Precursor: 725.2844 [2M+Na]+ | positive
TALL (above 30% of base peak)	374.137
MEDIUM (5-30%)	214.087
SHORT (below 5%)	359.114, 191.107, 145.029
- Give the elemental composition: C21H21NO4
- Fragment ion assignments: 374.137 C21H21NNaO4+; 214.087 C13H12NO2+; 145.029 C9H5O2+
- Contained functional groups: amide, methoxy, benzene ring, pyrrolidine, furan
- Name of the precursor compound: 1-(1-benzofuran-2-carbonyl)-2-(2,5-dimethoxyphenyl)pyrrolidine
- Elucidated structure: COc1ccc(OC)c(C2CCCN2C(=O)c2cc3ccccc3o2)c1
- Instrument: Bruker timsTOF Pro 2
- Energy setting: 60 eV
- CCS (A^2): 265.9
